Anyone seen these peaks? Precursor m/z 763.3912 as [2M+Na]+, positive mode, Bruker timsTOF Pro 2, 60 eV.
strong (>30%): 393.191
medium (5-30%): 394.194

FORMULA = C20H26N4O3
